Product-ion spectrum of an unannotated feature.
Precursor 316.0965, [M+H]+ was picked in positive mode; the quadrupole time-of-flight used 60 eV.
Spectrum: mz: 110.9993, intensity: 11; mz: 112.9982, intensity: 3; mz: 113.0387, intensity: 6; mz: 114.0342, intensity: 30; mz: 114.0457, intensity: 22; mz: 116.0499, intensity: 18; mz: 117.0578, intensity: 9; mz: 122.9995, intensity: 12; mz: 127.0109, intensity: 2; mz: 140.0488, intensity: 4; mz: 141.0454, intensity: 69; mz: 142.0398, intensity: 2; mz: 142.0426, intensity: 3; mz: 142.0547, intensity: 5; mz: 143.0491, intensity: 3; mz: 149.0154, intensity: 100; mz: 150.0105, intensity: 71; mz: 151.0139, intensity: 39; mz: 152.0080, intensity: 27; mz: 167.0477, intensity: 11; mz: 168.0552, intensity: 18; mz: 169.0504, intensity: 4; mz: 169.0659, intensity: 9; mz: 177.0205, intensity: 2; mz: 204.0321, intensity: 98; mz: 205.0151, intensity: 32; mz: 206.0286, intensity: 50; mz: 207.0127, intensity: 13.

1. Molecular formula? C15H14ClN5O
2. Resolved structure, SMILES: c1(-c2cc(C(=O)NCCn3ccnc3)n[nH]2)ccccc1Cl
